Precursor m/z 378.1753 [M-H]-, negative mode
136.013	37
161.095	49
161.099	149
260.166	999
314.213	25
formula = C20H29NO4S
precursor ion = C20H28NO4S-
smiles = c12ccccc1C(C(=O)N(CCCC)C1CCS(=O)(=O)C1)CC(C)(C)O2
instrument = Bruker timsTOF Pro 2
collision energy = 20 eV
ccs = 193.1
